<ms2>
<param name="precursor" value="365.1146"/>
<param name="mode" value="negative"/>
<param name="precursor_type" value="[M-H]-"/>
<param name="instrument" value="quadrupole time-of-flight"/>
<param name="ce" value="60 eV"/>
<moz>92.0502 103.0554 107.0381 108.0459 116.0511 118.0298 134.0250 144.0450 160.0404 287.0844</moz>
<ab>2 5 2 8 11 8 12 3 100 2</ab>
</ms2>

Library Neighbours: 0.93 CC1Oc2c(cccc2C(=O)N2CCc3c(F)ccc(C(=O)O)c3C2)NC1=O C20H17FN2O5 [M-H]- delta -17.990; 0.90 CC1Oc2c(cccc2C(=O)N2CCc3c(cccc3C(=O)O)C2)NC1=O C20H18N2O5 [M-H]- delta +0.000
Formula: C20H18N2O5
Groups: carboxylic acid; amide; lactam; benzene ring
Smiles: N1C(=O)C(C)Oc2c1cccc2C(=O)N1CCc2cccc(C(=O)O)c2C1
Name: 2-(2-methyl-3-oxo-3,4-dihydro-2H-1,4-benzoxazine-8-carbonyl)-1,2,3,4-tetrahydroisoquinoline-8-carboxylic acid
